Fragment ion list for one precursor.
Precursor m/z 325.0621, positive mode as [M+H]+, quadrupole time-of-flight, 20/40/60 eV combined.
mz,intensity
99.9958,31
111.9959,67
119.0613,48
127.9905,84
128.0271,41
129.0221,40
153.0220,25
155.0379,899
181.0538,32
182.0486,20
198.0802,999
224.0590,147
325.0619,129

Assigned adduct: [M+H]+. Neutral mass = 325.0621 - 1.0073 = 324.0548 Da.
Taking C14H14Cl2N4O from the 101 candidates at 10 ppm (+1.1 ppm error, RDBE 9).
Candidate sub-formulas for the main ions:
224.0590 C10H11ClN3O+, loss of C4H4ClN
198.0802 C9H13ClN3+, loss of C5H2ClNO
155.0379 C7H8ClN2+, loss of C7H7ClN2O
129.0221 C5H6ClN2+, loss of C9H9ClN2O
127.9905 C5H3ClNO+, loss of C9H12ClN3
119.0613 C7H7N2+, loss of C7H8Cl2N2O
111.9959 C5H3ClN+, loss of C9H12ClN3O
Likely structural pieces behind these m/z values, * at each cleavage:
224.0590 *C(=O)N1CCN(c2ncccc2Cl)CC1
198.0802 *N1CCN(c2ncccc2Cl)CC1
129.0221 *N(*)c1ncccc1Cl
127.9905 *C(=O)c1cc(Cl)c[nH]1
Identified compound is 1-(4-chloro-1H-pyrrole-2-carbonyl)-4-(3-chloropyridin-2-yl)piperazine; C14H14Cl2N4O; c1(Cl)cccnc1N1CCN(C(=O)c2cc(Cl)c[nH]2)CC1
